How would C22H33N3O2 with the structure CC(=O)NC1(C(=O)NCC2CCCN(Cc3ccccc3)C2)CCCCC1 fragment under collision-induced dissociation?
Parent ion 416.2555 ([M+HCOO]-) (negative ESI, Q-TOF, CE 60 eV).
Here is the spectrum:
328.2385:100 311.2136:13 141.1041:8 165.1031:5 124.0743:3
